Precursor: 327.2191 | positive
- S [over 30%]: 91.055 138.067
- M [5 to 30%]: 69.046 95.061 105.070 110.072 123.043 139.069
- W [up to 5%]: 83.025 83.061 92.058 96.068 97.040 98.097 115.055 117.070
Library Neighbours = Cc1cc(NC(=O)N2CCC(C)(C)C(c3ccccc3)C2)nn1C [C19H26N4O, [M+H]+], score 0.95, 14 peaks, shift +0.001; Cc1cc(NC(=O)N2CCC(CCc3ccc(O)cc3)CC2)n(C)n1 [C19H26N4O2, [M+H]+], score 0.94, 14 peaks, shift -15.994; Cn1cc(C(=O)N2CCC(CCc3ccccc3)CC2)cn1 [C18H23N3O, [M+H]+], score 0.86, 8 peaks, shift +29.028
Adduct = [M+H]+
Candidate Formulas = C11H28ClFN8 (+2.7 ppm), C19H26N4O (+3.6 ppm), C14H32FN2O3P (-5.0 ppm); 18 CHNOPSFCl formulas within 10 ppm
Formula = C19H26N4O
Smiles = Cc1cnn(C)c1NC(=O)N1CCC(C)(C)C(c2ccccc2)C1
Name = N-(1,4-dimethyl-1H-pyrazol-5-yl)-4,4-dimethyl-3-phenylpiperidine-1-carboxamide
Instrument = Bruker timsTOF Pro 2
Collision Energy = 60 eV
Ccs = 183.1
